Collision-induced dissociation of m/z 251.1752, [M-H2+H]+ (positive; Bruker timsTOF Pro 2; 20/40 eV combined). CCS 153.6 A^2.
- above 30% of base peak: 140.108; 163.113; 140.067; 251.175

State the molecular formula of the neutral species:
C14H24N2O2
Main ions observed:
163.113 C11H15O+; 140.108 C8H14NO+
State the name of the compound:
3-[(2S)-piperidine-2-carbonyl]-3-azabicyclo[3.3.1]nonan-9-ol
Propose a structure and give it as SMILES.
O=C(C1CCCCN1)N1CC2CCCC(C1)C2O
